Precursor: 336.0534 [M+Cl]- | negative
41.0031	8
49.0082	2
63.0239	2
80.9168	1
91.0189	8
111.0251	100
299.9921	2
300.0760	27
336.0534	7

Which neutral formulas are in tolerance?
C13H11F4N3O (+0.6 ppm), C10H21ClNO5P (-2.0 ppm), C10H12F5N3O2 (-3.2 ppm); 25 CHNOPSFCl formulas within 5 ppm
MolecularFormula:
C13H11F4N3O
Which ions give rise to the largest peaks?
300.0760 C13H10F4N3O-; 111.0251 C6H4FO-; 91.0189 C6H3O-; 41.0031 C2HO-
Which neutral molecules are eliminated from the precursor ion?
ClH (hydrogen chloride) to 300.0760
What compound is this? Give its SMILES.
Fc1ccc(OCCNc2cc(C(F)(F)F)ncn2)cc1
Best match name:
N-[2-(4-fluorophenoxy)ethyl]-6-(trifluoromethyl)pyrimidin-4-amine
MS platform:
Orbitrap ID-X, MSn scans merged into one pseudo-MS2
Which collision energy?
merged NCE 15/20/40/60
